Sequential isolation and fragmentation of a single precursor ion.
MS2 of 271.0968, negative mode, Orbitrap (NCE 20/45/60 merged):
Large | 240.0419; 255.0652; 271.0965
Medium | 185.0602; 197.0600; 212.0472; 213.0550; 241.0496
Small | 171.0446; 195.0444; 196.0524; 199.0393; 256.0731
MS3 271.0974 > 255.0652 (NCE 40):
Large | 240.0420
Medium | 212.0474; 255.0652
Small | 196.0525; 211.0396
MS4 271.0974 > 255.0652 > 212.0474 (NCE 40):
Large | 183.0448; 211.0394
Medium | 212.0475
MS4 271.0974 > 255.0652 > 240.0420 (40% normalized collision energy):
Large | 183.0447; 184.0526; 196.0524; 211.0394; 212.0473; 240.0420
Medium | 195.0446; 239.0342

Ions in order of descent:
C16H15O4- -(CH4)-> C15H11O4- -(C2H3O)-> C13H8O3-
C16H15O4- -(CH4)-> C15H11O4- -(CH3)-> C14H8O4-
Question: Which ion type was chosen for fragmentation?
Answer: [M-H]-
Question: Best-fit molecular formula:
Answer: C16H16O4
Question: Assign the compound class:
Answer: Stilbenes
Question: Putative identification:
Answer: 3'-Hydroxypterostilbene
Question: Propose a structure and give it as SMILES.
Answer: COc1cc(C=Cc2ccc(O)c(O)c2)cc(OC)c1
